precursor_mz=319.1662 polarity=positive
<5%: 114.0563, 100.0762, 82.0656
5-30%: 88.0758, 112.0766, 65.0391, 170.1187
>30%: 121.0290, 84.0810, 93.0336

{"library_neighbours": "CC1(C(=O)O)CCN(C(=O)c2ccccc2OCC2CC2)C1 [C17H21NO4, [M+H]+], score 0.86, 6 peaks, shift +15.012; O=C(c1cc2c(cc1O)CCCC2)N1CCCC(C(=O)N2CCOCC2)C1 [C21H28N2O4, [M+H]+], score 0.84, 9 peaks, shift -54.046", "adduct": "[M+H]+", "neutral_mass": "318.1580", "candidate_formulas": "C10H22N8O2S (+0.9 ppm), C17H22N2O4 (+3.0 ppm), C11H23N6O3P (+6.3 ppm), C18H23FN2S (+7.3 ppm), C8H21F3N8S (+8.6 ppm); 35 CHNOPSFCl formulas within 10 ppm", "formula": "C17H22N2O4", "precursor_ion": "C17H23N2O4+", "diagnostic_ions": "100.0762 = methylene-morpholinium; 84.0810 = tetrahydropyridinium (piperidine type)", "groups": "amide, phenol, benzene ring, piperidine, morpholine", "smiles": "O=C(c1ccccc1O)N1CCCC(C(=O)N2CCOCC2)C1", "instrument": "Bruker timsTOF Pro 2", "collision_energy": "60 eV", "ccs": "173.1"}
